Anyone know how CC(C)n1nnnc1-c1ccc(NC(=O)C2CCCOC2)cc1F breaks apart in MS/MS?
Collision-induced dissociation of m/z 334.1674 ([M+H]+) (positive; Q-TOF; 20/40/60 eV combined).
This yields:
<pre>
* 67.055 <6>
* 85.065 <18>
* 113.060 <11>
* 117.046 <13>
* 137.052 <92>
* 138.036 <9>
* 152.062 <11>
* 180.069 <50>
* 249.104 <60>
* 264.115 <7>
* 292.120 <100>
* 334.168 <57>
</pre>
Ion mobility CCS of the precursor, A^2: 183.0
